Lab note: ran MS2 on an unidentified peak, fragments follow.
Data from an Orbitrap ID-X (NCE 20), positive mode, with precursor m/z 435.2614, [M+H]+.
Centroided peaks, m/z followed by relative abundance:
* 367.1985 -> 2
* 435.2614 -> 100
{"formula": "C23H30N8O", "class": "Diazinanes / Piperazines", "smiles": "CN(C)C(=O)c1cc2cnc(Nc3ccc(N4CCNCC4)cn3)nc2n1C1CCCC1", "name": "Ribociclib"}
